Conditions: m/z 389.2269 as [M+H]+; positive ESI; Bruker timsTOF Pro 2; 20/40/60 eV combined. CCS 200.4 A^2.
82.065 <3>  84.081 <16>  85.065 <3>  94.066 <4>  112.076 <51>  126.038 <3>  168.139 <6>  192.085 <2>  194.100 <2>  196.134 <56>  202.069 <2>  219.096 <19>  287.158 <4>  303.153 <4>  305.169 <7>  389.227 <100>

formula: C22H32N2O2S
smiles: C1CCC(Sc2ccccc2NC(=O)C2CCN(C(=O)C(C)(C)C)CC2)C1
